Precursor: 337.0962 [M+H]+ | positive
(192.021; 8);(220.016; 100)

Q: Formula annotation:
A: C16H17ClN2O4
Q: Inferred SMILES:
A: O=C(O)CCCCNC(=O)COc1ccc(Cl)c2cccnc12
Q: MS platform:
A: Orbitrap ID-X
Q: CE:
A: 20% (normalized)
